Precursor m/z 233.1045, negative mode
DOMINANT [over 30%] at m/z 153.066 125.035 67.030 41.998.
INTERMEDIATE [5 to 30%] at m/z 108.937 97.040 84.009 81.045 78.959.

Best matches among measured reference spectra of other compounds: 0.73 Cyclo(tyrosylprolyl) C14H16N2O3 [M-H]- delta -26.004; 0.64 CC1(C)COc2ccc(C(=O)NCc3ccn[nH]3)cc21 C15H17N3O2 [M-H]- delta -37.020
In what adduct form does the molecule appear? [M-H]-
neutral_monoisotopic_mass: 234.1117
Q: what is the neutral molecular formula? C11H14N4O2
Likely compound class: Organic acids and derivatives > Carboxylic acids and derivatives > Amino acids, peptides, and analogues
Which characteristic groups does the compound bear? lactam; piperazine; pyrrolidine; imidazole
Which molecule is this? Cyclo(his-pro)
Propose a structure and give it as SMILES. O=C1NC(Cc2cnc[nH]2)C(=O)N2CCCC12
Instrument: Orbitrap ID-X
CE: 60% (normalized)
